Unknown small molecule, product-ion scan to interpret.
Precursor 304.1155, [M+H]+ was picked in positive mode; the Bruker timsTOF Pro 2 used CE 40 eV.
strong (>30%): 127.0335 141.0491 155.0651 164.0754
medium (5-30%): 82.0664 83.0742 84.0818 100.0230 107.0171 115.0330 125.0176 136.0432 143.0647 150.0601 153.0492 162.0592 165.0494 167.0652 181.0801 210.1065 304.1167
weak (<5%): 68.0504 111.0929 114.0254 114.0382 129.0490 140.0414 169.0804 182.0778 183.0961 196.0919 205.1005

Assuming [M+H]+, subtracting the adduct gives 304.1155 - 1.0073 = 303.1082 Da for the neutral.
How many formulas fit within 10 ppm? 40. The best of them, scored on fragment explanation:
C10H15F2N7S +1.5 ppm, 100%
C12H21N3O2S2 +2.3 ppm, 100%
C12H18FN3O3S +9.7 ppm, 100%
C12H21N3O2S2 and C10H15F2N7S tie on the fragments. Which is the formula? C12H21N3O2S2 (+2.3 ppm, RDBE 4).
Annotated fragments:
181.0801 C9H13N2S+, loss of C3H9NO2S
167.0652 C8H11N2S+, loss of C4H11NO2S
164.0754 C6H14NO2S+, loss of C6H8N2S
162.0592 C6H12NO2S+, loss of C6H10N2S
155.0651 C7H11N2S+, loss of C5H11NO2S
143.0647 C6H11N2S+, loss of C6H11NO2S
141.0491 C6H9N2S+, loss of C6H13NO2S
127.0335 C5H7N2S+, loss of C7H15NO2S
84.0818 C5H10N+, loss of C7H12N2O2S2
Which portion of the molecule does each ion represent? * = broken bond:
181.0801 *CCCN(CC*)c1nc(C)cs1
Match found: C12H21N3O2S2 / Cc1csc(N2CCCN(CCS(C)(=O)=O)CC2)n1
